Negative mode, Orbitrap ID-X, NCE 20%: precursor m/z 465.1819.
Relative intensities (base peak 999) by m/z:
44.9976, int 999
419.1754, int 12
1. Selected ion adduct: [M+HCOO]-
2. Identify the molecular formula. C20H28N4O4S
3. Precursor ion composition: C21H29N4O6S-
4. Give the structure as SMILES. COc1ccccc1CNC(=O)C1CCN(S(=O)(=O)c2cn(C(C)C)cn2)CC1
5. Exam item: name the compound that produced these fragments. N-[(2-METHOXYPHENYL)METHYL]-1-{[1-(PROPAN-2-YL)-1H-IMIDAZOL-4-YL]SULFONYL}PIPERIDINE-4-CARBOXAMIDE
